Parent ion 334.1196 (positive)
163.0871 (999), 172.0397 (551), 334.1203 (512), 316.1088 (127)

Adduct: [M+H]+
Neutral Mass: 333.1113
Formula: C19H15N3O3
Fragments: 316.1088 C19H14N3O2+; 172.0397 C10H6NO2+; 163.0871 C9H11N2O+
Smiles: CCc1nc2cc(NC(=O)c3c[nH]c4ccccc4c3=O)ccc2o1
Instrument: Bruker timsTOF Pro 2
Collision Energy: 20 eV
Ccs: 183.4
